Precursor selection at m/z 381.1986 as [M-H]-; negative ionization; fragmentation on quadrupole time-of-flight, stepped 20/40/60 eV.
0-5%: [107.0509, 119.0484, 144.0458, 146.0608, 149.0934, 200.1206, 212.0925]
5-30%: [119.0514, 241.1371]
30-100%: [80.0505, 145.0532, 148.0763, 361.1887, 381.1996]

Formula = C23H27FN2O2
Smiles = Cc1cc(C)cc(C(=O)N2CCCC(C(=O)NC(C)c3ccccc3F)C2)c1
Name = 1-(3,5-dimethylbenzoyl)-N-[1-(2-fluorophenyl)ethyl]piperidine-3-carboxamide
